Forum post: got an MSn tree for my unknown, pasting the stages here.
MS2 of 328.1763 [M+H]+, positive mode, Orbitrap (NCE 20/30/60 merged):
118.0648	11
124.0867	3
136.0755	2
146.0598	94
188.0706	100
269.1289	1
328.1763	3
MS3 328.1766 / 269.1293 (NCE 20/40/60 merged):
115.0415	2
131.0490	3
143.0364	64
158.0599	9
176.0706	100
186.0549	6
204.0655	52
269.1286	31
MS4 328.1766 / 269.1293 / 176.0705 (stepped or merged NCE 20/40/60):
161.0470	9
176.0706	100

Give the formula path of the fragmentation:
C17H22N5O2+, minus CH5N3 gives C16H17N2O2+, minus C6H7N gives C10H10NO2+
Neutral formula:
C17H21N5O2
Structure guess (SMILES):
CCc1nc(C(C)NC(=O)c2ccc3c(c2)CCN3C(C)=O)n[nH]1
Which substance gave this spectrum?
1-acetyl-N-[1-(5-ethyl-1H-1,2,4-triazol-3-yl)ethyl]-2,3-dihydro-1H-indole-5-carboxamide
